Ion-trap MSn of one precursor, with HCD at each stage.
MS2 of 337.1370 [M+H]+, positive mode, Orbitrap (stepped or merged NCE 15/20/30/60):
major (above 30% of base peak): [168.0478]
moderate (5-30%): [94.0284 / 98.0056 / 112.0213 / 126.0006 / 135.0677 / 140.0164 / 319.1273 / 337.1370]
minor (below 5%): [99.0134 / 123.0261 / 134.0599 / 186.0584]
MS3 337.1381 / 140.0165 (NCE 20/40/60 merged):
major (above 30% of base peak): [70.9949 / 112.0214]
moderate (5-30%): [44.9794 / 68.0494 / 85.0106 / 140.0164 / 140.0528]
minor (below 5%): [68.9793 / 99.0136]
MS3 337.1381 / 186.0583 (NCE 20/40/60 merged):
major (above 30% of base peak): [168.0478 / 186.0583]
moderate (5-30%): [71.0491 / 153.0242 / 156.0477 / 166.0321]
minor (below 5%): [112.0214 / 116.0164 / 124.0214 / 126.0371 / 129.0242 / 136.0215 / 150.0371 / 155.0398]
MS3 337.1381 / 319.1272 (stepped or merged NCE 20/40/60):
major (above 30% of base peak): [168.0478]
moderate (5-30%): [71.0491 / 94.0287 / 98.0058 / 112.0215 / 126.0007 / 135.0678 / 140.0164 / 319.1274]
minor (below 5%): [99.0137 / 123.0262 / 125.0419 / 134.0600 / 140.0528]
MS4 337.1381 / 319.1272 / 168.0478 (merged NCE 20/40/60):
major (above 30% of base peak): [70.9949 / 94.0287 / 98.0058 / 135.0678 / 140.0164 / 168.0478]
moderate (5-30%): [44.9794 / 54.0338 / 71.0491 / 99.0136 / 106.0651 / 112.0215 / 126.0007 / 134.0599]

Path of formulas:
C17H22FN2O2S+, minus C11H16FNO gives C6H6NOS+
C17H22FN2O2S+, minus H2O gives C17H20FN2OS+, minus C9H10FN gives C8H10NOS+
1. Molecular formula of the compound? C17H21FN2O2S
2. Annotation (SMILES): CC(O)(CNCc1cnc(C2CCCO2)s1)c1ccc(F)cc1
